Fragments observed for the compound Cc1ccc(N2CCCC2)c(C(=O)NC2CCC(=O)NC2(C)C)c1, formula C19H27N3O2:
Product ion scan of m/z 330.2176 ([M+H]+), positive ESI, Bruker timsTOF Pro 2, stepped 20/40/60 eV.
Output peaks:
- 30-100%: 170.0973, 188.1081, 330.2183
- 5-30%: 128.0629, 154.0661, 155.0738
- 0-5%: 143.0864, 146.0612, 168.0820, 312.2082
